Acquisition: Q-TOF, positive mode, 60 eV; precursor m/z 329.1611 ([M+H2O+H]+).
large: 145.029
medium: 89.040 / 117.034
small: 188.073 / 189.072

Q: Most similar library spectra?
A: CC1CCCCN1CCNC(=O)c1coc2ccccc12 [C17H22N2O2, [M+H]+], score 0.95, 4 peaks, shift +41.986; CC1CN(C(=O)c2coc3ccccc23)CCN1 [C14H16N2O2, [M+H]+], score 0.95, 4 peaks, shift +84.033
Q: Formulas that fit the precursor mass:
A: C17H18N4O2 (+0.9 ppm), C9H19F5N4O2 (+1.4 ppm), C17H26OS2 (+2.4 ppm); 32 CHNOPSFCl formulas within 10 ppm
Q: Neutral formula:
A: C17H18N4O2
Q: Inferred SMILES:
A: Cn1cc(C2CNCCN2C(=O)c2coc3ccccc23)cn1
Q: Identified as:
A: 1-(1-benzofuran-3-carbonyl)-2-(1-methyl-1H-pyrazol-4-yl)piperazine
